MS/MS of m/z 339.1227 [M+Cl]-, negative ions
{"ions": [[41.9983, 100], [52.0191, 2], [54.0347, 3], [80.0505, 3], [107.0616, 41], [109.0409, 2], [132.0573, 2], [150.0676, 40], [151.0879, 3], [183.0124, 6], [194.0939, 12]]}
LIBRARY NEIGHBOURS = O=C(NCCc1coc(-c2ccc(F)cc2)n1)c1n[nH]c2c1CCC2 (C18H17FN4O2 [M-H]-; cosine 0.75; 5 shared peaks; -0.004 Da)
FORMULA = C15H20N4O3
DIAGNOSTIC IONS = 41.9983 = cyanate
SMILES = C1c2c(C(=O)NCc3c(C)noc3C)n[nH]c2C(C)OC1C
INSTRUMENT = Orbitrap ID-X
COLLISION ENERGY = NCE 60
